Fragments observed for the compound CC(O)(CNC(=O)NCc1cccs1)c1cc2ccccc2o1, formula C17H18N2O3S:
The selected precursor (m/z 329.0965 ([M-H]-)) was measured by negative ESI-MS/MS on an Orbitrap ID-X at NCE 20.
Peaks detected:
285.1074 10 C16H17N2OS-
216.0665 7 C12H10NO3-
211.0547 100 C9H11N2O2S-
117.0343 9 C8H5O-
98.0244 38 C4H4NO2-
72.0450 11 C3H6NO-
70.0293 14 C3H4NO-
41.9981 4 CNO-
